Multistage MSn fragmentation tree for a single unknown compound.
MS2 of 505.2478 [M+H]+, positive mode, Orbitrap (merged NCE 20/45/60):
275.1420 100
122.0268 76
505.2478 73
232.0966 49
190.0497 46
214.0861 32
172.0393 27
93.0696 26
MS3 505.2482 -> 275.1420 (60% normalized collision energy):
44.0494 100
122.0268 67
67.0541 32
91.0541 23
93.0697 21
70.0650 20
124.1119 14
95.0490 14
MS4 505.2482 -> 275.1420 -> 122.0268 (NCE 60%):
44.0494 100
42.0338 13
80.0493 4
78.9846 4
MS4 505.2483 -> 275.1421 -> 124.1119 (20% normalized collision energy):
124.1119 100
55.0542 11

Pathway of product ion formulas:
C25H37N4O5S+ -(C13H14N2O2)-> C12H23N2O3S+ -(C9H15NO)-> C3H8NO2S+
C25H37N4O5S+ -(C13H14N2O2)-> C12H23N2O3S+ -(C4H9NO3S)-> C8H14N+
Composition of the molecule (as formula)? C25H36N4O5S. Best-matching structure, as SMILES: CC(C)n1c(=O)c(C(=O)NC2CC3CCC(C2)N3CC(O)CN(C)S(C)(=O)=O)cc2ccccc21. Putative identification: Velusetrag.
